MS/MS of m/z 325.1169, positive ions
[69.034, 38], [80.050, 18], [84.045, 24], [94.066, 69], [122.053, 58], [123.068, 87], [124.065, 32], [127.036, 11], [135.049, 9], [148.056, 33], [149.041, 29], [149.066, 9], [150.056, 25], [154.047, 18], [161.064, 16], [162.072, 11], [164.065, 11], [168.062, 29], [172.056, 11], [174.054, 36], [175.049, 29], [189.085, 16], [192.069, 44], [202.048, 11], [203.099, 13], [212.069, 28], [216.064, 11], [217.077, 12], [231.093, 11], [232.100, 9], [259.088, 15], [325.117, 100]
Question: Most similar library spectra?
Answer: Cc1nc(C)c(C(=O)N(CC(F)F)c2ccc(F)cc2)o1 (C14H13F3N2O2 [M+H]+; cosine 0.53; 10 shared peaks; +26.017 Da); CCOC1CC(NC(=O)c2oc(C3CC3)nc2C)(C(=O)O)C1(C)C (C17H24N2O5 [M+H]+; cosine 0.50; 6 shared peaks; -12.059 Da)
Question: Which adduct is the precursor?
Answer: [M+H]+
Question: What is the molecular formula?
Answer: C16H15F3N2O2
Question: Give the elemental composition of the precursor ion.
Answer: C16H16F3N2O2+
Question: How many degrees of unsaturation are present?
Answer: 9
Question: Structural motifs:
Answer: amide; benzene ring; aryl fluoride
Question: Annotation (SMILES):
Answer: Cc1nc(C2CC2)oc1C(=O)N(CC(F)F)c1ccc(F)cc1
Question: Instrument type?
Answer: Bruker timsTOF Pro 2
Question: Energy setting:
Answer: 40 eV
Question: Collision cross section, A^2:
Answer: 170.2
